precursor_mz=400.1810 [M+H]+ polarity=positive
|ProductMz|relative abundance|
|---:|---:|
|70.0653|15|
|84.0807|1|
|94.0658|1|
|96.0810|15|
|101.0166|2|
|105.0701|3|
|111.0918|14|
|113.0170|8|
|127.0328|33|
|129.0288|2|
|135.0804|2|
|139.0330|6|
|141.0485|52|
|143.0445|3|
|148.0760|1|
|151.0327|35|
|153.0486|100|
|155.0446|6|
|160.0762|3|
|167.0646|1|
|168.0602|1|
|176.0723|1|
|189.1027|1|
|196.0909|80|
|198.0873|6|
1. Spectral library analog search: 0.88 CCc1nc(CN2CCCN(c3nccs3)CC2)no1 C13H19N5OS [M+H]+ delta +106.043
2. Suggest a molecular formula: C20H25N5O2S
3. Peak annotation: 196.0909 C9H14N3S+; 153.0486 C7H9N2S+; 151.0327 C7H7N2S+; 141.0485 C6H9N2S+; 127.0328 C5H7N2S+
4. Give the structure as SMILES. Cc1cc(C)cc(OCc2noc(CN3CCCN(c4nccs4)CC3)n2)c1
5. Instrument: Bruker timsTOF Pro 2
6. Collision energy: 40 eV
7. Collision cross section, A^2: 187.7
